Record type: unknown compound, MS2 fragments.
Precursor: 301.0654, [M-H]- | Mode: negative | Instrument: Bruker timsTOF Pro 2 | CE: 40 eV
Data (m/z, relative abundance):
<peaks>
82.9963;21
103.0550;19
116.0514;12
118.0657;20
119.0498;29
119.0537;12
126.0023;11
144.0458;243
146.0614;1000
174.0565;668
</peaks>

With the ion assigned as [M-H]-, the free molecule has mass 301.0654 + 1.0073 = 302.0727.
Formula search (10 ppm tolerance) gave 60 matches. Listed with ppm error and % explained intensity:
C15H14N2O3S +0.5 ppm, 100%
C8H14N8OS2 -1.7 ppm, 100%
C10H9F3N6O2 -4.1 ppm, 100%
C15H14N2O3S or C8H14N8OS2? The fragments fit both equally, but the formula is C15H14N2O3S (+0.5 ppm, RDBE 10).
Given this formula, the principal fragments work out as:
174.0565 C10H8NO2-, loss of C5H5NOS
146.0614 C9H8NO-, loss of C6H5NO2S
144.0458 C9H6NO-, loss of C6H7NO2S
Fragment-to-structure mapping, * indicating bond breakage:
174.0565 *C(C)c1ccc2c(c1)NC(=O)CO2
Record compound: N-[1-(3-oxo-3,4-dihydro-2H-1,4-benzoxazin-6-yl)ethyl]thiophene-2-carboxamide [C15H14N2O3S] CC(NC(=O)c1cccs1)c1ccc2c(c1)NC(=O)CO2
